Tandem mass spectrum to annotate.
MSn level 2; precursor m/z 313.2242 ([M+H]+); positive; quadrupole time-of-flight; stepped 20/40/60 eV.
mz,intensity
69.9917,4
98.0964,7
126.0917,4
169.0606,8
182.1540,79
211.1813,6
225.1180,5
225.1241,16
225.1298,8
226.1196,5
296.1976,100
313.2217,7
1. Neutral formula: C15H28N4O3
2. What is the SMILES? CC(C)(C)C(=O)N1CCN(CCC(=O)NC(N)=O)C(C)(C)C1
